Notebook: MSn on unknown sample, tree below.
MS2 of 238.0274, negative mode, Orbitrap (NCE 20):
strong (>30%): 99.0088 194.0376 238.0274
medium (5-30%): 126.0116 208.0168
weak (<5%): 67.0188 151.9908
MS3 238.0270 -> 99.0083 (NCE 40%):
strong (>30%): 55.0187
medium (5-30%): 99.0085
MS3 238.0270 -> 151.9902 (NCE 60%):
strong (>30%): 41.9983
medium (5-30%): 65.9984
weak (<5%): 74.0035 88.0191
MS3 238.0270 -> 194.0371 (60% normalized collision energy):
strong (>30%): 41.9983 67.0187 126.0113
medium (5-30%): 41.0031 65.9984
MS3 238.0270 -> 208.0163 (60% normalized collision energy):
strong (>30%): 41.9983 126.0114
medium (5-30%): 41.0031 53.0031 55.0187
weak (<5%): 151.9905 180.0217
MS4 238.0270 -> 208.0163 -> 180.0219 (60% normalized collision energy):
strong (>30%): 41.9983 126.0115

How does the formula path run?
C11H9ClNO3- -(C7H6ClN)-> C4H3O3-
C11H9ClNO3- -(C4H6O2)-> C7H3ClNO-
C11H9ClNO3- -(CO2)-> C10H9ClNO-
C11H9ClNO3- -(CH2O)-> C10H7ClNO2- -(CO)-> C9H7ClNO-
Question: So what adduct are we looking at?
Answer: [M-H]-
Question: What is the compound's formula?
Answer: C11H10ClNO3
Question: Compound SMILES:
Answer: c1cc(Cl)ccc1N1CC(C(=O)O)CC1=O
